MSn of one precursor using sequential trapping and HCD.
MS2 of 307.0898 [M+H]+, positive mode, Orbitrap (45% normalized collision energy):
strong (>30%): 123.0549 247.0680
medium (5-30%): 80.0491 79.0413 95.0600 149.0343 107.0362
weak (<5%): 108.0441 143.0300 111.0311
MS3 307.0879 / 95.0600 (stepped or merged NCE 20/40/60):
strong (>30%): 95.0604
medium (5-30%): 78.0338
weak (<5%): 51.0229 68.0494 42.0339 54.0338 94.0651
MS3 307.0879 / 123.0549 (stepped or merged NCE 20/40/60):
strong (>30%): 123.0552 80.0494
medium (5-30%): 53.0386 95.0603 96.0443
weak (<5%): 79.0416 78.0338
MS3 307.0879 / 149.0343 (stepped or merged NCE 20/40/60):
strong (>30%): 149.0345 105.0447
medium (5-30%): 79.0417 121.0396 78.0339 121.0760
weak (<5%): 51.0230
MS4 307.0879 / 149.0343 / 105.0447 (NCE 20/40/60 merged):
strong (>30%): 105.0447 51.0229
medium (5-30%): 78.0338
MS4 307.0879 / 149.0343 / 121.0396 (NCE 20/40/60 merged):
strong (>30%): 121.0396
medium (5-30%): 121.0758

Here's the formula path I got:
C15H13F2N2O3+, minus C10H6F2O3 gives C5H7N2+
C15H13F2N2O3+, minus C9H6F2O2 gives C6H7N2O+
{"formula": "C15H12F2N2O3", "smiles": "O=C(O)CC(NC(=O)c1ccncc1)c1ccc(F)cc1F"}
